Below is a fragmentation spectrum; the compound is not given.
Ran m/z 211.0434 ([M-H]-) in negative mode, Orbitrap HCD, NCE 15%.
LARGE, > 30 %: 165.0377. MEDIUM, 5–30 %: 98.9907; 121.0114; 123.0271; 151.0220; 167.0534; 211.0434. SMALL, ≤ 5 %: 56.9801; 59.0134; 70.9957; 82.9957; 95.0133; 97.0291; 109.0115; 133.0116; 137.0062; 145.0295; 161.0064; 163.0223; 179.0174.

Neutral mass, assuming [M-H]-: 211.0434 + 1.0073 = 212.0507 Da.
Within 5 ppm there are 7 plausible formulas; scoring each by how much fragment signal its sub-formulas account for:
C10H12O3S -0.2 ppm, 100%
C8H14F2S2 +0.8 ppm, 4%
C5H13ClN4OS +3.9 ppm, 9%
Peak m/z 165.0377 is consistent with C9H9OS-, a subformula of C10H12O3S but not of C5H13ClN4OS.
Most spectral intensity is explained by C10H12O3S; it sits at -0.2 ppm with RDBE 5.
Breaking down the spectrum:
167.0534 C9H11OS-, loss of carbon dioxide (CO2)
165.0377 C9H9OS-, loss of formic acid (or H2O + CO) (CH2O2)
151.0220 C8H7OS-, loss of C2H4O2
123.0271 C7H7S-, loss of C3H4O3
121.0114 C7H5S-, loss of C3H6O3
Identified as O=C(O)C1(c2cccs2)CCOCC1 (molecular formula C10H12O3S).
